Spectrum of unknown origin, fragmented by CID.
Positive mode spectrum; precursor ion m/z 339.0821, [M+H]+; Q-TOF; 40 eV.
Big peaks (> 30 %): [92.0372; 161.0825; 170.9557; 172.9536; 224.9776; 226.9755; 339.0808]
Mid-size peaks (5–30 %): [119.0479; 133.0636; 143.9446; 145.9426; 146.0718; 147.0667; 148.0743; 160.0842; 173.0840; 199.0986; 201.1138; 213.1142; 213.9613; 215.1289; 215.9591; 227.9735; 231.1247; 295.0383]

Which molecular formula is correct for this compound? C14H19BrN4O
What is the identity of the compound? 1-{6-bromo-[1,2,4]triazolo[4,3-a]pyridin-3-yl}-4-ethoxy-4-methylpiperidine
Annotated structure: CCOC1(C)CCN(c2nnc3ccc(Br)cn23)CC1
